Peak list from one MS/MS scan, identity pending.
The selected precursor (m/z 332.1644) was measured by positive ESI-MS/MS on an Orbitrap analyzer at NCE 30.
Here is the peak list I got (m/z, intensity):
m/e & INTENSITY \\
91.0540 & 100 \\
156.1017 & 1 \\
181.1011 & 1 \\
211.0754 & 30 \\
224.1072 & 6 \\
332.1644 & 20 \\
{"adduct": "[M+H]+", "formula": "C22H21NO2", "smiles": "CN(Cc1ccccc1)C(=O)c1ccc(OCc2ccccc2)cc1"}
